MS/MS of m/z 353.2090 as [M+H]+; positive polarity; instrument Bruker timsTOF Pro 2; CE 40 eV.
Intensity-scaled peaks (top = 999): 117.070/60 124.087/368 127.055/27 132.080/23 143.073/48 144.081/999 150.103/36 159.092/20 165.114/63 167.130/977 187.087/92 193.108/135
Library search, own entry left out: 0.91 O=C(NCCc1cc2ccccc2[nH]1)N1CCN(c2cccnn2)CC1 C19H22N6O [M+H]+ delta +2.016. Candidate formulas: C19H24N6O (+1.6 ppm), C11H25F5N6O (+2.1 ppm), C18H34ClFOS (+4.1 ppm); 37 CHNOPSFCl formulas within 10 ppm. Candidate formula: C19H24N6O. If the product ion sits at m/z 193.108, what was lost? C10H12N2. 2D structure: Cc1cc(N2CCN(C(=O)NCCc3cc4ccccc4[nH]3)CC2)n[nH]1.
